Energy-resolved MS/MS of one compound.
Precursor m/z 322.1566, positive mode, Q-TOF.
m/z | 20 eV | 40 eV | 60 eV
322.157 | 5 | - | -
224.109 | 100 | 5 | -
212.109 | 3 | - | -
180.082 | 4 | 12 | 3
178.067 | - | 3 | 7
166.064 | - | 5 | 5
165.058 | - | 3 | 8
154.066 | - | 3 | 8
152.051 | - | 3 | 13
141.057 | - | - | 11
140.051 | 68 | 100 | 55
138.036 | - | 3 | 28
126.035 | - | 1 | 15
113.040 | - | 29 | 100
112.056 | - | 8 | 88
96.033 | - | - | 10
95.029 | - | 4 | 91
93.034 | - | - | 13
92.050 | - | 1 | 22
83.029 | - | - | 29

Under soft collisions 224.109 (C12H15FNO2+) leads; under hard collisions 113.040 (C6H6FO+) leads.
Q: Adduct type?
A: [M+H]+
Q: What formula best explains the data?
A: C16H20FN3O3
Q: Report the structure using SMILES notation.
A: CCc1noc(CNc2cc(F)ccc2OCC2CCCO2)n1
Q: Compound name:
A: N-[(3-ethyl-1,2,4-oxadiazol-5-yl)methyl]-5-fluoro-2-[(oxolan-2-yl)methoxy]aniline
